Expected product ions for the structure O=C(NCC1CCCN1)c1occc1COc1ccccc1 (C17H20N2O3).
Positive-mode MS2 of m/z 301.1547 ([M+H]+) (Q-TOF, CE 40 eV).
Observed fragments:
(84.082, 100) (109.029, 75) (124.040, 37)
(136.040, 24) (82.066, 16) (70.066, 12)
(125.071, 11) (189.103, 10) (173.060, 9)
(145.066, 9) (138.056, 5) (201.055, 4)
(178.087, 4) (162.092, 4) (80.051, 3)
(190.087, 2) (160.077, 2) (134.097, 2)
(172.076, 2) (97.041, 2)
CCS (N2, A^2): 166.7
